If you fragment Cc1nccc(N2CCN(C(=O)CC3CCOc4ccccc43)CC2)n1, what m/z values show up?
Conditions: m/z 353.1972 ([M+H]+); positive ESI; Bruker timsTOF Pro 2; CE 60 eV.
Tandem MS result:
**intense [above 30% of base peak]** 105.071 [C8H9+] 136.088 [C7H10N3+] 122.072 [C6H8N3+] 133.066 [C9H9O+] 177.114 [C9H13N4+]
**moderate [5-30%]** 109.077 [C6H9N2+] 95.061 [C5H7N2+] 179.130 [C9H15N4+]
CCS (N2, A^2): 181.2
